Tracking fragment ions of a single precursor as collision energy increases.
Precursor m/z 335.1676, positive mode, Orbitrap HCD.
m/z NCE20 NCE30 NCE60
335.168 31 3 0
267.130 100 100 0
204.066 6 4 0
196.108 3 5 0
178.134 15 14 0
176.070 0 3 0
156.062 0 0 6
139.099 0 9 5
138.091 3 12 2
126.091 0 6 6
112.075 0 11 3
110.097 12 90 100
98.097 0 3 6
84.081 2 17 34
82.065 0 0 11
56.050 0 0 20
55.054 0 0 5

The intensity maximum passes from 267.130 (C14H17F2N2O+) at low energy to 110.097 (C7H12N+) at high energy.
ADDUCT	[M+H]+
FRAGMENTS	267.130 C14H17F2N2O+; 178.134 C10H16N3+; 110.097 C7H12N+; 84.081 C5H10N+; 82.065 C5H8N+; 56.050 C3H6N+
FORMULA	C17H20F2N4O
SMILES	CC(C(=O)Nc1ccc(F)c(F)c1)N1CCCC(n2cccn2)C1
